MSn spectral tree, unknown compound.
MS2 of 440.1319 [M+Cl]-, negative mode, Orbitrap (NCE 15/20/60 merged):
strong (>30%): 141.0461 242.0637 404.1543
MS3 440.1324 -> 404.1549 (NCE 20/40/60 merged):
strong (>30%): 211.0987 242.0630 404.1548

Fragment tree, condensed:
C22H23ClN5OS- -(ClH)-> C22H22N5OS-
Q: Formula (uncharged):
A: C22H23N5OS
Q: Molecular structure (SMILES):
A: CCn1c(SCC(=O)NCCc2ccccc2)nnc1-c1c[nH]c2ccccc12
